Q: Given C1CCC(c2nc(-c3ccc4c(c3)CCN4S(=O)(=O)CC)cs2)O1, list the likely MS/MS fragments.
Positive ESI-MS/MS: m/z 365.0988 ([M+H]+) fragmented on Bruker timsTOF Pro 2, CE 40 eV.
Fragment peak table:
mass, intensity
201.0505, 4
202.0563, 4
226.0689, 3
227.0751, 18
241.0799, 3
245.0876, 84
253.0803, 22
271.0903, 100
272.0978, 64
CCS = 189.6
